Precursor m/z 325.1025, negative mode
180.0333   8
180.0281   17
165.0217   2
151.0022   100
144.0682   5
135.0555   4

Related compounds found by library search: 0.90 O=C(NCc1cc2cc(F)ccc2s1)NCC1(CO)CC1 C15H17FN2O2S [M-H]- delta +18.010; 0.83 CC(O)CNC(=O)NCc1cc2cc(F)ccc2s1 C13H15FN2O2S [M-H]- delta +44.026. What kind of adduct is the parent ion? [M-H]-. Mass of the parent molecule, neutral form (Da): 326.1100. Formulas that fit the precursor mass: C15H19FN2O3S (-0.8 ppm), C16H23O3PS (-2.4 ppm), C15H16F2N2O4 (+6.0 ppm), C13H18F4N2OS (+6.7 ppm); 64 CHNOPSFCl formulas within 10 ppm. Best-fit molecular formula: C15H19FN2O3S. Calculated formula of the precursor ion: C15H18FN2O3S-. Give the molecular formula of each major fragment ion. 180.0281 C9H7FNS-, 151.0022 C8H4FS-, 144.0682 C6H10NO3-. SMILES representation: C(COC)C(CO)NC(=O)NCc1cc2cc(F)ccc2s1. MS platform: Bruker timsTOF Pro 2. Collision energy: 40 eV. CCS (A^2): 178.9.
